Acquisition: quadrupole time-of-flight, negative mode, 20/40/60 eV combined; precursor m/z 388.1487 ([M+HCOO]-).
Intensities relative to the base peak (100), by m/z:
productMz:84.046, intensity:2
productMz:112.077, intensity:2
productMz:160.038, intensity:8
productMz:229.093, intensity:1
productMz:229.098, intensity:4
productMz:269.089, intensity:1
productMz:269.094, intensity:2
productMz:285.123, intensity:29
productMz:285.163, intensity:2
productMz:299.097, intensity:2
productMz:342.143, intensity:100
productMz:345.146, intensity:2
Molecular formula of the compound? C16H20F3N3O2
Connectivity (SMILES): c1cc(N2CCC(N(C)CCC(=O)NC)C2=O)ccc1C(F)(F)F
